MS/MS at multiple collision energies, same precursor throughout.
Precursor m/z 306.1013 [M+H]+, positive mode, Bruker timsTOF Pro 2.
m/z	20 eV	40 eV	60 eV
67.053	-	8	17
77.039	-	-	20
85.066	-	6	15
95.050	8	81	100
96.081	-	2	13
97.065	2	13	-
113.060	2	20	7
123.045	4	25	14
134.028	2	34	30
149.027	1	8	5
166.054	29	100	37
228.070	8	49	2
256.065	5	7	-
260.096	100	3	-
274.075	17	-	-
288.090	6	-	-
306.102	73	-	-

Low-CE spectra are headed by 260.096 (C11H18NO4S+); high-CE spectra are headed by 95.050 (C6H7O+).
Question: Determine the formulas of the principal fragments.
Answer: 274.075 C11H16NO5S+; 260.096 C11H18NO4S+; 228.070 C10H14NO3S+; 166.054 C5H12NO3S+; 134.028 C4H8NO2S+; 123.045 C7H7O2+; 113.060 C6H9O2+; 97.065 C6H9O+
Question: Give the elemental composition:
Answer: C12H19NO6S
Question: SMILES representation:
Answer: COC1CS(=O)(=O)CC1NC(=O)C1(C(=O)O)CC1(C)C
Question: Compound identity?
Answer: 1-[(4-methoxy-1,1-dioxo-1lambda6-thiolan-3-yl)carbamoyl]-2,2-dimethylcyclopropane-1-carboxylic acid
